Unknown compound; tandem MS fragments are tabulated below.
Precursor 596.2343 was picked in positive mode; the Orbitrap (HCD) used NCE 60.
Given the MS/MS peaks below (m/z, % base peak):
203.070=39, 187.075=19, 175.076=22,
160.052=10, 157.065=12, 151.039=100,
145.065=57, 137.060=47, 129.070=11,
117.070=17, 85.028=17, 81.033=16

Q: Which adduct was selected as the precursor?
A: [M+NH4]+
Q: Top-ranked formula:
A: C28H34O13
Q: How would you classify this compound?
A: Lignans, neolignans and related compounds / Lignan glycosides
Q: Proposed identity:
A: 8-Hydroxypinoresinol-acetat
Q: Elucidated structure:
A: COc1cc(C2OCC3(OC(C)=O)C(c4ccc(OC5OC(CO)C(O)C(O)C5O)c(OC)c4)OCC23)ccc1O
Q: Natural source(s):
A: Olea europaea
